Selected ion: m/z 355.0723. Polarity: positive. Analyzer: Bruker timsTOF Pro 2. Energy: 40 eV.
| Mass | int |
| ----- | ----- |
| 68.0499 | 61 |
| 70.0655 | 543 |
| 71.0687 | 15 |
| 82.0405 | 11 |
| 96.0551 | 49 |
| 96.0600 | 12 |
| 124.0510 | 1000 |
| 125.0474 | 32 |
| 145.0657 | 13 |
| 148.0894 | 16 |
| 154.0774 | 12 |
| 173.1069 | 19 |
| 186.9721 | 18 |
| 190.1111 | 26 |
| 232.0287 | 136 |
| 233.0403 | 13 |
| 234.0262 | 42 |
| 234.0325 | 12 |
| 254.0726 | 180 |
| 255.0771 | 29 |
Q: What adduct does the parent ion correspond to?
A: [M+H]+
Q: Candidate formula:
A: C15H16Cl2N4O2
Q: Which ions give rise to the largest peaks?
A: 232.0287 C10H12Cl2NO+; 124.0510 C5H6N3O+; 96.0551 C4H6N3+; 70.0655 C4H8N+; 68.0499 C4H6N+
Q: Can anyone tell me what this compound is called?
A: 3-(3,4-dichlorophenoxy)-N-(1-methyl-1H-pyrazol-3-yl)pyrrolidine-1-carboxamide
Q: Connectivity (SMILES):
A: Cn1ccc(NC(=O)N2CCC(Oc3ccc(Cl)c(Cl)c3)C2)n1
